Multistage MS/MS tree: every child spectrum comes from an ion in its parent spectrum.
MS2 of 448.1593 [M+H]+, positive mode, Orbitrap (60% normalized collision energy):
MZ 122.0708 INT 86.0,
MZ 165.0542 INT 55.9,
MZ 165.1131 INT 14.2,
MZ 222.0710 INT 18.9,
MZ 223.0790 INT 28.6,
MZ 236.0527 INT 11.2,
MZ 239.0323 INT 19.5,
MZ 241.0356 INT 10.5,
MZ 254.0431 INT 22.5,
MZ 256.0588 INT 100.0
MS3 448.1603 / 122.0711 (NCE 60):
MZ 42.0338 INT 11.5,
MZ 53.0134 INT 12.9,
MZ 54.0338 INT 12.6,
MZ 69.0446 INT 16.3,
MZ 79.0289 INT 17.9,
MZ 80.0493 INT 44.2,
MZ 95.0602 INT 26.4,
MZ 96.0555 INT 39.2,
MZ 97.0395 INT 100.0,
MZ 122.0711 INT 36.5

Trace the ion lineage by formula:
C24H23FN5OS+, minus C18H15FN2OS gives C6H8N3+
Formula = C24H22FN5OS
Name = 2-{2-[(3-FLUOROPHENYL)SULFANYL]-1H-INDOL-3-YL}-1-[4-(PYRIMIDIN-2-YL)PIPERAZIN-1-YL]ETHAN-1-ONE
Smiles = c1cc(F)cc(Sc2[nH]c3ccccc3c2CC(=O)N2CCN(c3ncccn3)CC2)c1
